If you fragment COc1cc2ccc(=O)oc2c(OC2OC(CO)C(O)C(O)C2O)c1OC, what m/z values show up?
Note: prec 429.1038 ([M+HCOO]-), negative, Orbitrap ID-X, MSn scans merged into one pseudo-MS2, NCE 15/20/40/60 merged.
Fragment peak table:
41.003=4 "C2HO-", 44.998=17 "CHO2-", 51.024=5 "C4H3-", 63.024=2, 65.003=7 "C4HO-", 79.019=3 "C5H3O-", 91.019=15, 95.014=8 "C5H3O2-", 107.014=2 "C6H3O2-", 119.014=6
135.009=4, 163.004=57, 190.998=100, 206.021=75 "C10H6O5-", 207.051=2, 221.045=39 "C11H9O5-"
